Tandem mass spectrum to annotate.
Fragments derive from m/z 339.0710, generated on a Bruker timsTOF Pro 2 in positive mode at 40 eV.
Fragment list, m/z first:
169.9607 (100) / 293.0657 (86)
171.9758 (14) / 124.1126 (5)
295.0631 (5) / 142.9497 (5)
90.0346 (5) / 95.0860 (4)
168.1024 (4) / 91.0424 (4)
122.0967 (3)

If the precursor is [M+H]+, then M = 339.0710 - 1.0073 = 338.0637 Da.
The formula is C15H19BrN2O2 (+2.2 ppm, RDBE 7).
Product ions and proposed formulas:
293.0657 C14H18BrN2+, loss of formic acid (or H2O + CO) (CH2O2)
171.9758 C6H7BrN+, loss of C9H13NO2
169.9607 C6H5BrN+, loss of C9H15NO2
124.1126 C8H14N+, loss of C7H6BrNO2
90.0346 C6H4N+, loss of C9H16BrNO2
It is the C15H19BrN2O2 compound drawn as O=C(O)C1C2CCCCC2CN1Cc1cncc(Br)c1.
